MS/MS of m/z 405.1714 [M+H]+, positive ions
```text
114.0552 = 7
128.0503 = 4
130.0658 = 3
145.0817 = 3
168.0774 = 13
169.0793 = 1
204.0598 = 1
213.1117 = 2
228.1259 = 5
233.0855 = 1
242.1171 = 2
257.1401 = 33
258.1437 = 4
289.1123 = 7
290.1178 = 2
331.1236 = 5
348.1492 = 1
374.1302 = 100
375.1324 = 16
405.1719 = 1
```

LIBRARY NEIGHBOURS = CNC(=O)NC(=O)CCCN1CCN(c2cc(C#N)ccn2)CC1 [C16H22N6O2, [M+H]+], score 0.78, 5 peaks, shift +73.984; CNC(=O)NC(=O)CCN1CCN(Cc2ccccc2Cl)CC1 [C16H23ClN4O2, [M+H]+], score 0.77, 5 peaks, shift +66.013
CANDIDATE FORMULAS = C18H24N6O3S (+2.6 ppm), C21H20F4N4 (+4.2 ppm), C15H22F2N6O5 (+5.3 ppm), C19H29FO6S (-6.8 ppm), C20H24F4O4 (+7.5 ppm); 136 CHNOPSFCl formulas within 10 ppm
FORMULA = C18H24N6O3S
NEUTRAL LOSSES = CH5N (methylamine) to 374.1302
NAME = 1-(2-{[4-(2-ethylphenyl)-5-(morpholin-4-yl)-4H-1,2,4-triazol-3-yl]sulfanyl}acetyl)-3-methylurea
SMILES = CCc1ccccc1-n1c(SCC(=O)NC(=O)NC)nnc1N1CCOCC1
INSTRUMENT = Bruker timsTOF Pro 2
COLLISION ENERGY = 20/40/60 eV combined
CCS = 194.4
